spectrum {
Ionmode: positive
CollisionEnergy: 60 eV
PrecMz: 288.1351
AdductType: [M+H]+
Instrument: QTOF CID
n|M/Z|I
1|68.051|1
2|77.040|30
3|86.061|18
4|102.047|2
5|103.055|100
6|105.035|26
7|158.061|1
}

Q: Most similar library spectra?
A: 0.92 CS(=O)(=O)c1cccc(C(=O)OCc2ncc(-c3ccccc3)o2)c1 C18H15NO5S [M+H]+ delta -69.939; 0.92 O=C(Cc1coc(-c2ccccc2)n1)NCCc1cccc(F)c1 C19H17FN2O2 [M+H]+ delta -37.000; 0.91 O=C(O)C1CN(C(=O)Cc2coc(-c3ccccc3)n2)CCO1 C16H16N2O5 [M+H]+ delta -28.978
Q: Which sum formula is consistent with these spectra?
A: C15H17N3O3
Q: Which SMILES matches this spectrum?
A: c1ccccc1-c1cnc(CN2CC(O)CC2C(N)=O)o1
Q: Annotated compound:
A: 4-hydroxy-1-[(5-phenyl-1,3-oxazol-2-yl)methyl]pyrrolidine-2-carboxamide
